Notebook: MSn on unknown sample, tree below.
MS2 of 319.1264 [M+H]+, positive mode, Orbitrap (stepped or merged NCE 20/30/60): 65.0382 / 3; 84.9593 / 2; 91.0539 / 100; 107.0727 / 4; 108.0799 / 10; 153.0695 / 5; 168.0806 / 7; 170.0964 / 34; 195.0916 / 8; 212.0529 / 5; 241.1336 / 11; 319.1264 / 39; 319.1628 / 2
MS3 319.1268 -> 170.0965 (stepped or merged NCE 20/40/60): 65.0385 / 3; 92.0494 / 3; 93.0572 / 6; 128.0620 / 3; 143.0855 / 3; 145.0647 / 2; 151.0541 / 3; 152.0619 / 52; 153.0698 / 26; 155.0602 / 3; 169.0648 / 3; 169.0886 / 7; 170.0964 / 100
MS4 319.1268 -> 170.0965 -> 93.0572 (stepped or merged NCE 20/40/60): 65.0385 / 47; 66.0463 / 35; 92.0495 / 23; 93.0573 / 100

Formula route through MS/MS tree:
C20H19N2S+ -(C8H7NS)-> C12H12N+ -(C6H5)-> C6H7N+
1. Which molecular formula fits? C20H18N2S
2. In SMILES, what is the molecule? S=C(NCc1ccccc1)Nc1ccc(-c2ccccc2)cc1
